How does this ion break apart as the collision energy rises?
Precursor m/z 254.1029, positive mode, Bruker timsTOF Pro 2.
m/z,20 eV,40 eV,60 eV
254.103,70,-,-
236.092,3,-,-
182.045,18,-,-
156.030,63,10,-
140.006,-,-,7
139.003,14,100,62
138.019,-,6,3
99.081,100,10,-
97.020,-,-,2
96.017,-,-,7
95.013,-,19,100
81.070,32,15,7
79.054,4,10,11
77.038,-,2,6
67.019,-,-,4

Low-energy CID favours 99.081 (C6H11O+), whereas high-energy CID favours 95.013 (C5H3O2+).
adduct	[M+H]+
formula	C12H15NO5
smiles	CC(NC(=O)c1ccc(C(=O)O)o1)C1CCCO1
